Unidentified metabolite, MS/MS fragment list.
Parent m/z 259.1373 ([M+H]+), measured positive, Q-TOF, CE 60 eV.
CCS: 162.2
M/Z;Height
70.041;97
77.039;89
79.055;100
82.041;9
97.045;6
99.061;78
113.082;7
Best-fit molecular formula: C11H16F2N4O. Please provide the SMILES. CN(Cc1ncn[nH]1)C(=O)C1CCC(F)(F)CC1.
